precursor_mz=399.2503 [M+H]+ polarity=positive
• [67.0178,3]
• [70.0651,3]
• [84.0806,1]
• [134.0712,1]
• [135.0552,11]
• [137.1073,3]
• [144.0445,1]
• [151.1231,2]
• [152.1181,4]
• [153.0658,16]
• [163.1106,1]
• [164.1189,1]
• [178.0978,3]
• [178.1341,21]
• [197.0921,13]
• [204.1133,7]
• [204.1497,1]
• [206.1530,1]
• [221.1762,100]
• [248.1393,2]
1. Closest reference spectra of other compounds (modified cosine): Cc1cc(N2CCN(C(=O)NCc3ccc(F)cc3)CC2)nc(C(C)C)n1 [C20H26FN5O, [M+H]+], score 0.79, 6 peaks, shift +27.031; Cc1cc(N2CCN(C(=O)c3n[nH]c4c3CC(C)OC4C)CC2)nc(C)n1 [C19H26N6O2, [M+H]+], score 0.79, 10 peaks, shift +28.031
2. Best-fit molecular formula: C21H30N6O2
3. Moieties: amide, piperazine, pyrazole, pyrimidine
4. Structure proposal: Cc1cc(N2CCN(C(=O)c3n[nH]c4c3CC(C)OC4C)CC2)nc(C(C)C)n1
5. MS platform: Orbitrap ID-X
6. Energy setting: NCE 60
